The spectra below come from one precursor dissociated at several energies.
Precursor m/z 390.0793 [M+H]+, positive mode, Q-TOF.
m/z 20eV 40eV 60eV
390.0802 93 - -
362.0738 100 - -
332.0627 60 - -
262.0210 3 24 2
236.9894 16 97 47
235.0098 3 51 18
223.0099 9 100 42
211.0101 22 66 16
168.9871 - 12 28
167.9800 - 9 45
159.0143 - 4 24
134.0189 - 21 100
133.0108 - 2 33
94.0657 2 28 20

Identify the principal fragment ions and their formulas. 236.9894 C10H6ClN2OS+; 211.0101 C9H8ClN2S+; 159.0143 C9H5NS+
Molecular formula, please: C17H16ClN5O2S
Elucidated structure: N(C(=O)c1cn(CC2(C)COC2)nn1)c1nc(-c2ccc(Cl)cc2)cs1
